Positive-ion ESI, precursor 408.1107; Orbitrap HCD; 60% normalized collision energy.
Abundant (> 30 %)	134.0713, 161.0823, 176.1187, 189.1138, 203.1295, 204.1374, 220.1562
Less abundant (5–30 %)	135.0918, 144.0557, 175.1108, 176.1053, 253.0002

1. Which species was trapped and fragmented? [M+H]+
2. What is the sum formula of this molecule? C17H19Cl2N7O
3. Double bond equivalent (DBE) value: 11
4. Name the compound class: Organoheterocyclic compounds / Pyrazolopyridines
5. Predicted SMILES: Cc1nn(C)c2nc(NNC(=O)Nc3cc(Cl)nc(Cl)c3)cc(C(C)C)c12
